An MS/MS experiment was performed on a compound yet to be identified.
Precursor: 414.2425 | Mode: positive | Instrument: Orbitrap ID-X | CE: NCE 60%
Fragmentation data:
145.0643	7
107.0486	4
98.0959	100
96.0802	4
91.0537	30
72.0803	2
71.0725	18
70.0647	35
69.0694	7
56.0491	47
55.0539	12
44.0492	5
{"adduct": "[M+H]+", "diagnostic_ions": "91.0537 = benzyl/tropylium, 70.0647 = pyrrolinium (proline/pyrrolidine immonium)", "formula": "C28H31NO2", "rdbe": "14", "groups": "phenol; tertiary amine; benzene ring; pyrrolidine", "name": "Lasofoxifene", "smiles": "Oc1ccc2c(c1)CCC(c1ccccc1)C2c1ccc(OCCN2CCCC2)cc1"}
